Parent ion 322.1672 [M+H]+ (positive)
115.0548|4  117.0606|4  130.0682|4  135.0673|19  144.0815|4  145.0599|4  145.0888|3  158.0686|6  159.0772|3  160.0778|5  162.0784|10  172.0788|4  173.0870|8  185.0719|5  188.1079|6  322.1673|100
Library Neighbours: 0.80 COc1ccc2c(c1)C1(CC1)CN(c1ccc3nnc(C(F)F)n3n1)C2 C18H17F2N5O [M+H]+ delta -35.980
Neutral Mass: 321.1590
Candidate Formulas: C15H20FN5O2 (-0.6 ppm), C15H28FNOS2 (+0.9 ppm), C17H24ClN3O (-2.7 ppm), C18H19N5O (+3.0 ppm), C12H24ClN5O3 (+9.8 ppm); 25 CHNOPSFCl formulas within 10 ppm
Formula: C18H19N5O
Fragments: 188.1079 C12H14NO+, 162.0784 C7H8N5+, 160.0778 C10H10NO+, 144.0815 C10H10N+, 135.0673 C6H7N4+
Smiles: COc1ccc2c(c1)C1(CC1)CN(c1ccc3nnc(C)n3n1)C2
Instrument: Bruker timsTOF Pro 2
Collision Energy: stepped 20/40/60 eV
Ccs: 181.0
